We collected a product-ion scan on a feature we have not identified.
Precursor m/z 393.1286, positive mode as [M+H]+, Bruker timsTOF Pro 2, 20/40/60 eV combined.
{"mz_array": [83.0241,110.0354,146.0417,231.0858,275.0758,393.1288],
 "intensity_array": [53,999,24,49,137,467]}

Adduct [M+H]+ -> M = 393.1286 - 1.0073 = 392.1213 Da
Of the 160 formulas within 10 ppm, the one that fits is C17H15F3N6O2 (+1.2 ppm, RDBE 12).
Assigned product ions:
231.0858 C9H10F3N4+, loss of C8H6N2O2
110.0354 C4H4N3O+, loss of C13H12F3N3O
Rough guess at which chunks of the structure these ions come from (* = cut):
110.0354 *C(=O)c1ncn(C)n1
The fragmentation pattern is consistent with Cn1cnc(C(=O)N2CCC(c3nc(-c4ccccc4)no3)(C(F)(F)F)C2)n1, formula C17H15F3N6O2.
Similar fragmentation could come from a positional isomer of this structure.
